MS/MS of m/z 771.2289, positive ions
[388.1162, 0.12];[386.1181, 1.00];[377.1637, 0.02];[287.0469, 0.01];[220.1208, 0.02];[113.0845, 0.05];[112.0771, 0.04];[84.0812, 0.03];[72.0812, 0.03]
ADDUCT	[2M+H]+
FORMULA	C19H19N3O4S
RDBE	12
SMILES	N#Cc1cccc(S(=O)(=O)Nc2cccc(OCC(=O)N3CCCC3)c2)c1
INSTRUMENT	Bruker timsTOF Pro 2
COLLISION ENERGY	stepped 20/40/60 eV
CCS	260.8
